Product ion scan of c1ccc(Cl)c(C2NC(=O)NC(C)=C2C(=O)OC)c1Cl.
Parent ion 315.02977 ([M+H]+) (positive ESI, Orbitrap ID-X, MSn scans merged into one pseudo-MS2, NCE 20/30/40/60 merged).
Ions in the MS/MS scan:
dominant [above 30% of base peak]: 141.05711,149.01506,170.97607,176.02607 [C10H7ClN+],204.02113 [C11H7ClNO+],212.00280 [C10H8Cl2N+],236.04719 [C12H11ClNO2+],239.99759 [C11H8Cl2NO+],272.02397 [C12H12Cl2NO2+],315.02970 [C13H13Cl2N2O3+] | intermediate [5-30%]: 136.00717,140.04933
